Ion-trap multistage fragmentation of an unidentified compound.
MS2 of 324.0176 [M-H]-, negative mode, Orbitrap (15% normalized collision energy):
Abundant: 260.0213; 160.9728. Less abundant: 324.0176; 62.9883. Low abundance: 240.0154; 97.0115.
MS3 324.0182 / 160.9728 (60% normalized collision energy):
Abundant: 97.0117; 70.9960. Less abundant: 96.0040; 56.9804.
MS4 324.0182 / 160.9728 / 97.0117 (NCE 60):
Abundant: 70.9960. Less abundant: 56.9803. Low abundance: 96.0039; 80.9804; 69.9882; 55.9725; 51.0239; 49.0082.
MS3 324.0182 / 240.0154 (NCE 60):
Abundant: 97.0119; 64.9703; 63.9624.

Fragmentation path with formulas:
C11H12F2NO4S2-, minus CH2F2O2 gives C10H10NO2S2-
Question: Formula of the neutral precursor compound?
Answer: C11H13F2NO4S2
Question: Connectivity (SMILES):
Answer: Cc1ccsc1S(=O)(=O)N1CCC(C(=O)O)C(F)(F)C1
